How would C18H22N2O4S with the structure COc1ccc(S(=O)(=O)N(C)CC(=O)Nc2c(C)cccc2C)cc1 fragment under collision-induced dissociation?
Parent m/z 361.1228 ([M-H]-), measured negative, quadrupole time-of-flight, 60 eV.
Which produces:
strong (>30%): 64.969 [HO2S-] 107.049 [C7H7O-] 108.021 120.045 121.053 171.009
medium (5-30%): 92.026 [C6H4O-] 200.036
Ion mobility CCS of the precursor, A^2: 195.0
